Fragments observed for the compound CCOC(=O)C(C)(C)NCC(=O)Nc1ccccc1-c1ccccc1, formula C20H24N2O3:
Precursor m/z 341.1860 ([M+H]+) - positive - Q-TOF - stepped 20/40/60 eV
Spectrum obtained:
peak 70.0669 17
peak 116.1080 68
peak 144.1028 98
peak 152.0629 2
peak 153.0704 4
peak 170.0972 24
peak 267.1501 100
peak 341.1874 35
Collision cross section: 181.2
